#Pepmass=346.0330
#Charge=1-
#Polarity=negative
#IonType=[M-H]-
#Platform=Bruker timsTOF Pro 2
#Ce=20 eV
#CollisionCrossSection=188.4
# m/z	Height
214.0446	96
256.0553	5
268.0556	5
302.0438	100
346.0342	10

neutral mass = 347.0398
candidate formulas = C15H13N3O3S2 (+1.3 ppm), C8H16ClFN5O3PS (+5.4 ppm), C11H15ClN5O2PS (+8.7 ppm), C15H6ClN9 (-9.2 ppm); 112 CHNOPSFCl formulas within 10 ppm
formula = C15H13N3O3S2
smiles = O=C(O)CSCC(=O)Nc1ccc(-c2cn3ccsc3n2)cc1
